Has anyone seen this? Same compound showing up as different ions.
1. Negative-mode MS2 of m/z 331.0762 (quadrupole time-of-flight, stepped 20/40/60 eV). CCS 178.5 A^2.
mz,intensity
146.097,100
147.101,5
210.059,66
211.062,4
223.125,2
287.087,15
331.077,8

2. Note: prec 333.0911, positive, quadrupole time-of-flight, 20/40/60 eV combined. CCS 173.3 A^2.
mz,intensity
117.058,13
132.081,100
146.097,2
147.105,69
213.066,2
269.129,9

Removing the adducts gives 332.0835 from 331.0762 as [M-H]-; 332.0838 from 333.0911 as [M+H]+.
{"formula": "C16H16N2O4S", "fragments": "from the [M+H]+ precursor, 147.105 C10H13N+; 132.081 C9H10N+", "smiles": "CC1(C)CN(S(=O)(=O)c2cc(C(=O)O)ccn2)c2ccccc21"}
